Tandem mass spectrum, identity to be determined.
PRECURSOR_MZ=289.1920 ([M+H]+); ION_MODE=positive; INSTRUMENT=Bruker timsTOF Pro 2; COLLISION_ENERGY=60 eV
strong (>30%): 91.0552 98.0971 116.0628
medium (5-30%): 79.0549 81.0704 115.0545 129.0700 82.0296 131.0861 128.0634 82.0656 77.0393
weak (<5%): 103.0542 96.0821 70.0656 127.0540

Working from [M+H]+: M = 289.1920 - 1.0073 = 288.1847 Da.
Exam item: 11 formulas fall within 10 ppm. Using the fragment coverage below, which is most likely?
C14H25FN2O3 -0.7 ppm, 72%
C10H24N8S +0.9 ppm, 68%
C17H24N2O2 +3.3 ppm, 100%
C10H21FN8O +8.6 ppm, 84%
C12H22F2N6 -9.3 ppm, 85%
Only C17H24N2O2 explains m/z 82.0296, assigning it to C4H4NO+; C12H22F2N6 does not.
Top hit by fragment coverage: C17H24N2O2 [+3.3 ppm, RDBE 7]
Working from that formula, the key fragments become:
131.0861 C10H11+, loss of C7H14N2O2
129.0700 C10H9+, loss of C7H16N2O2
116.0628 C9H8+, loss of C8H17N2O2
115.0545 C9H7+, loss of C8H18N2O2
98.0971 C6H12N+, loss of C11H13NO2
91.0552 C7H7+, loss of C10H18N2O2; benzyl/tropylium
82.0296 C4H4NO+, loss of C13H21NO
81.0704 C6H9+, loss of C11H16N2O2
79.0549 C6H7+, loss of C11H18N2O2
Fragment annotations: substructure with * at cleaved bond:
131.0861 *CC1CC1c1ccccc1
129.0700 *CC1CC1c1ccccc1
116.0628 *C1CC1c1ccccc1
115.0545 *C1CC1c1ccccc1
Formula C17H24N2O2 - structure CC1CC(O)CN(C(=O)NCC2CC2c2ccccc2)C1.
